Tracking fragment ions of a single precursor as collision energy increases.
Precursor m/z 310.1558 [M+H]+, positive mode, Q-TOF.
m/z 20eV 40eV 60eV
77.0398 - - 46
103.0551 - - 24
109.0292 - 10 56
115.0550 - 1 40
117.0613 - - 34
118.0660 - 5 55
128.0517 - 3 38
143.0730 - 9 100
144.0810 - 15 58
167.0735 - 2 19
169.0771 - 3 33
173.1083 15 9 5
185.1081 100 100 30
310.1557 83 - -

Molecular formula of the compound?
C18H19N3O2
What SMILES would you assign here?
c1cccc(-n2nc(C)c(CNC(=O)c3ccc(C)o3)c2C)c1
